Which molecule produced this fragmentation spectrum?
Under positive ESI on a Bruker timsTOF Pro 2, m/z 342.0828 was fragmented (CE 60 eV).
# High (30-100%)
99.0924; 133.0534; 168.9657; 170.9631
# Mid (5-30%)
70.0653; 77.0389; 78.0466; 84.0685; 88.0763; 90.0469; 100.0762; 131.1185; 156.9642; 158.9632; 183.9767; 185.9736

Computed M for [M+H]+: 342.0828 - 1.0073 = 341.0755
The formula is C14H20BrN3O2 (+4.8 ppm, RDBE 6).
Top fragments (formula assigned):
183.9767 C7H7BrN+, loss of C7H14N2O2
168.9657 C7H6Br+, loss of C7H15N3O2
156.9642 C6H6Br+, loss of C8H15N3O2
133.0534 C8H7NO+, loss of C6H14BrN2O
99.0924 C5H11N2+, loss of C9H10BrNO2
84.0685 C4H8N2+, loss of C10H13BrNO2
78.0466 C6H6+, loss of C8H15BrN3O2
77.0389 C6H5+, loss of C8H16BrN3O2; phenyl
70.0653 C4H8N+, loss of C10H13BrN2O2
Interpreted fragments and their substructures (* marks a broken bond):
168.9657 *C(*)c1ccc(Br)cc1
156.9642 *c1ccc(Br)cc1
133.0534 *c1ccc(C(*)C(N)=O)cc1
99.0924 *CN1CCN(*)CC1
Our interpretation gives 2-(4-bromophenyl)-2-[4-(2-hydroxyethyl)piperazin-1-yl]acetamide (C14H20BrN3O2): NC(=O)C(c1ccc(Br)cc1)N1CCN(CCO)CC1
